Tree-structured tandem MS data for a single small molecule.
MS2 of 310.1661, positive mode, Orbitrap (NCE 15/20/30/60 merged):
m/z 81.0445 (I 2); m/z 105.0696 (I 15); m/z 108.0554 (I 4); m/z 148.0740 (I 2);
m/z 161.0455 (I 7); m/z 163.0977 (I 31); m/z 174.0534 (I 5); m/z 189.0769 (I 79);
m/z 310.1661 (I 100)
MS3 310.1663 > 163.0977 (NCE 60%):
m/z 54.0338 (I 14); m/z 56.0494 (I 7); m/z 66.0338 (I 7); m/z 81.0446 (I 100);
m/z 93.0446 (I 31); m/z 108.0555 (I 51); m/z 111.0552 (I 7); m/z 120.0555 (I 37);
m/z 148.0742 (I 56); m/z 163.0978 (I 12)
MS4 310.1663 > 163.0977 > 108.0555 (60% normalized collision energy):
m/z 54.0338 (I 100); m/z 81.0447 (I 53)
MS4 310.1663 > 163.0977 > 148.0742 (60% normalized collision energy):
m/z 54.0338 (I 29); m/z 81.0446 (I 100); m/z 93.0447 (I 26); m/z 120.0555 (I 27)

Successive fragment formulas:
C17H20N5O+ -(C9H9NO)-> C8H11N4+ -(C3H5N)-> C5H6N3+
C17H20N5O+ -(C9H9NO)-> C8H11N4+ -(CH3)-> C7H8N4+
1. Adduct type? [M+H]+
2. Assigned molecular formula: C17H19N5O
3. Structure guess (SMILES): c1(CCNC(=O)Nc2cccn3nc(CC)nc23)ccccc1
4. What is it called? 3-{2-ETHYL-[1,2,4]TRIAZOLO[1,5-A]PYRIDIN-8-YL}-1-(2-PHENYLETHYL)UREA
